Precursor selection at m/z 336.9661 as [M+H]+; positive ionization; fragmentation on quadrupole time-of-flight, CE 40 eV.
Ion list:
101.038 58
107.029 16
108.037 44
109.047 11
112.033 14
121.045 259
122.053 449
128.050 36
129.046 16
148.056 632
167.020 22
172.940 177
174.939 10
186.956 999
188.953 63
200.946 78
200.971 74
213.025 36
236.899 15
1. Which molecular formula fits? C10H10BrFN2O3S
2. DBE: 6
3. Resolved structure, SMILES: N(C1(C(N)=O)CC1)S(=O)(=O)c1cc(F)ccc1Br
